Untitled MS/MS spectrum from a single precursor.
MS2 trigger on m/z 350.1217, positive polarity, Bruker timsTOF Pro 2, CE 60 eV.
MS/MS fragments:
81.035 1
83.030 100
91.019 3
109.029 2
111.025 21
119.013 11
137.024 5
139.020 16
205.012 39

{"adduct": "[M+H]+", "neutral_mass": "349.1137", "precursor_ion": "C15H19F3NO5+", "fragments": "205.012 C8H4F3O3+, 139.020 C7H4FO2+", "formula": "C15H18F3NO5", "rdbe": "6", "groups": "ester, amide, phenol, benzene ring, trifluoromethyl", "smiles": "CCOC(=O)C(C)C(C)NC(=O)c1cccc(O)c1OC(F)(F)F"}
